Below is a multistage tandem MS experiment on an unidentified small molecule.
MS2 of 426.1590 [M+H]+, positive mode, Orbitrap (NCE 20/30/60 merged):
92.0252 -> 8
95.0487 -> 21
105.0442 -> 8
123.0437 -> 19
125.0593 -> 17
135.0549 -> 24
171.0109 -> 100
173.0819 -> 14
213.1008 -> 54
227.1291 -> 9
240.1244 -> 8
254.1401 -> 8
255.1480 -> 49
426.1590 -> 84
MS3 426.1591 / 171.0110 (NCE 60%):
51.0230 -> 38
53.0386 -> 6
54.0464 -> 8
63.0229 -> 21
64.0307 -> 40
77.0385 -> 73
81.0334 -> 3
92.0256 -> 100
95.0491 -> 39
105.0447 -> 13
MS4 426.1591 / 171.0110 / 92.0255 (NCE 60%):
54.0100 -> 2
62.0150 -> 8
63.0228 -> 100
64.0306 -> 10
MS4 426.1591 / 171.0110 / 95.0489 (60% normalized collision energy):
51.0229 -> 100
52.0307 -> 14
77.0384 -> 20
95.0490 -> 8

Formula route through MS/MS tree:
C21H24N5O3S+, minus C14H17N5 gives C7H7O3S+, minus CH3O2S gives C6H4O+
C21H24N5O3S+, minus C14H17N5 gives C7H7O3S+, minus CO2S gives C6H7O+
Formula: C21H23N5O3S
Suggested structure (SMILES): COc1ccc(S(=O)(=O)N(C)c2nc3ccccc3n3c(CC(C)C)nnc23)cc1
